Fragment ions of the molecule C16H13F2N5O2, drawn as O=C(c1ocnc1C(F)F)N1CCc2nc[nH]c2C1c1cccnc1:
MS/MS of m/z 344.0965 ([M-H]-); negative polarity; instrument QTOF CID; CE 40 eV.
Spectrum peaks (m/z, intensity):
70.9937;16
70.9960;18
98.0045;6
118.0100;53
133.0268;6
155.0502;8
155.0526;7
161.0142;10
161.0216;12
168.0562;99
170.0719;100
225.0745;13
225.0779;6
CCS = 175.6
